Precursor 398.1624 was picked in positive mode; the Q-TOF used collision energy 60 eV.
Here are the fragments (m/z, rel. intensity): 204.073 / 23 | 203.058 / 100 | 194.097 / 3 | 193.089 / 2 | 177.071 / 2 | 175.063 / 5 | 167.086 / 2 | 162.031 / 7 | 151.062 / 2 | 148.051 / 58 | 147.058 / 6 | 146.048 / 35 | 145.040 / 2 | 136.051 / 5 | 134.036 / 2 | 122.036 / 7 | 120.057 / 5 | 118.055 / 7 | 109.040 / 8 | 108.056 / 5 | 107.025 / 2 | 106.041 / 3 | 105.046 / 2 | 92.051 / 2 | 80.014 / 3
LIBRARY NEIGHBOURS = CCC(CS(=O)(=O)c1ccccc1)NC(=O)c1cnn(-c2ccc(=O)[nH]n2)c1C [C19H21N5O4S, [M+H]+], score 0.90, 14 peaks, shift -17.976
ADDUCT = [M+H]+
CANDIDATE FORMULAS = C23H19N5O2 (+3.1 ppm), C14H24F5NO6 (+6.9 ppm), C14H29Cl2N7S (-7.8 ppm), C9H26Cl2FN9O3 (+7.9 ppm); 108 CHNOPSFCl formulas within 10 ppm
FORMULA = C23H19N5O2
PRECURSOR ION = C23H20N5O2+
FRAGMENTS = 203.058 C9H7N4O2+; 175.063 C8H7N4O+; 136.051 C6H6N3O+; 122.036 C5H4N3O+; 120.057 C6H6N3+; 109.040 C5H5N2O+; 108.056 C5H6N3+
GROUPS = amide; benzene ring; pyrazole
SMILES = O=C(c1cnn(-c2ccc(=O)[nH]n2)c1C)N1CC(c2ccccc2)c2ccccc21
